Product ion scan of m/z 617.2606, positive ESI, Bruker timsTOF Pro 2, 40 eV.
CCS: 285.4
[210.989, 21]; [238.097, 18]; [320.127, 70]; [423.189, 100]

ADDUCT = [2M+Na]+
FORMULA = C18H19NO3
PRECURSOR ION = C36H38N2NaO6+
GROUPS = amide; methoxy; benzene ring
SMILES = COc1ccc(CC(=O)N2CCc3ccccc32)cc1OC
